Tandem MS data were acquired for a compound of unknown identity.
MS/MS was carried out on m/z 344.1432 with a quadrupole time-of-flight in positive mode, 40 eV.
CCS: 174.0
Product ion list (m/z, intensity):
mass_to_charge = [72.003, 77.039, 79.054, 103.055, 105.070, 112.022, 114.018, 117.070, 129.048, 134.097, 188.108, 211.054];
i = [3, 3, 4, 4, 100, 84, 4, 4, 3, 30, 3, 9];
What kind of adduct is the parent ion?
[M+H]+
State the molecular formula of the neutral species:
C18H21N3O2S
Write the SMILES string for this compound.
Cc1csc(CNC(=O)C2CC(=O)N(CCc3ccccc3)C2)n1
